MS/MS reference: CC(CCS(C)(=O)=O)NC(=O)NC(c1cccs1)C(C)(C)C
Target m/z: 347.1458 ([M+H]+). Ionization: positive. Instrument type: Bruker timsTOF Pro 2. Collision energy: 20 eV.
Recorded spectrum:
[153.074,100] "C9H13S+"
[152.075,44] "C5H14NO2S+"
[86.097,18] "C5H12N+"
[347.145,8] "C15H27N2O3S2+"
[263.143,7] "C11H23N2O3S+"
[135.048,5] "C5H11O2S+"
[155.070,4]
[81.001,2] "CH5O2S+"
[111.027,2]
Ion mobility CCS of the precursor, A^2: 178.1
